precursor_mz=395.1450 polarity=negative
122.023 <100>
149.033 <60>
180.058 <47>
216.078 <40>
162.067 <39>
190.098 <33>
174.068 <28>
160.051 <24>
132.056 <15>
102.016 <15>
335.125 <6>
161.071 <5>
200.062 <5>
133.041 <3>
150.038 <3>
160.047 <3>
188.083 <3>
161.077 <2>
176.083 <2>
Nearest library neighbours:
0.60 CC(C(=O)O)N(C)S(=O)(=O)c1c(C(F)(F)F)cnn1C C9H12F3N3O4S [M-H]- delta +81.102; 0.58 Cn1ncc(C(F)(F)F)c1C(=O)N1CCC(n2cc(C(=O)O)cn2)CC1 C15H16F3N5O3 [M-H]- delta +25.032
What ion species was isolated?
[M-H]-
Which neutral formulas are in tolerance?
C17H19F3N6O2 (+0.3 ppm), C14H28F4N2O2S2 (-1.4 ppm), C11H26F2N4O7S (+8.2 ppm), C15H29N2O6PS (+9.8 ppm); 135 CHNOPSFCl formulas within 10 ppm
State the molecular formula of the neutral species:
C17H19F3N6O2
Which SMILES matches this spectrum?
Cc1nc2cc(O)nn2c(C)c1CCC(=O)NCc1c(C(F)(F)F)cnn1C
Instrument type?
Bruker timsTOF Pro 2
Energy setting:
40 eV
Collision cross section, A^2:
185.3
